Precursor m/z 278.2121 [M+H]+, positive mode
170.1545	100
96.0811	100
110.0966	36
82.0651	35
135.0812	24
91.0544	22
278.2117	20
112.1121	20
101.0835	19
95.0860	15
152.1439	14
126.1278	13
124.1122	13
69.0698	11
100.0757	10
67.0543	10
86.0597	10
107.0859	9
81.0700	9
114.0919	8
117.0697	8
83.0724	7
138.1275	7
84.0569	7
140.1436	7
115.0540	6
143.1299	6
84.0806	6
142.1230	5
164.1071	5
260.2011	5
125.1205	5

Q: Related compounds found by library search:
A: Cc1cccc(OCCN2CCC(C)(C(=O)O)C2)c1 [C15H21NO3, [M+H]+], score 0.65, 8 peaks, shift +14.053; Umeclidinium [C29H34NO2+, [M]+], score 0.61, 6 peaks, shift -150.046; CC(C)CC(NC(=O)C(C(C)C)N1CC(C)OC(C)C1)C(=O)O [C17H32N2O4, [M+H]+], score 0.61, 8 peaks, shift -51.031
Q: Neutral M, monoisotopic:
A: 277.2042
Q: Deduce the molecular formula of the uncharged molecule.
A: C17H27NO2
Q: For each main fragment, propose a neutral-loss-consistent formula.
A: 170.1545 C10H20NO+; 110.0966 C7H12N+; 96.0811 C6H10N+
Q: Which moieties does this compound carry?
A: alcohol; tertiary amine; benzene ring; pyrrolidine
Q: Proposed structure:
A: CCCC1(CO)CCN(CCOc2cccc(C)c2)C1
Q: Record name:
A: {1-[2-(3-methylphenoxy)ethyl]-3-propylpyrrolidin-3-yl}methanol
Q: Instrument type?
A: Bruker timsTOF Pro 2
Q: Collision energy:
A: 40 eV
Q: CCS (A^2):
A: 171.3
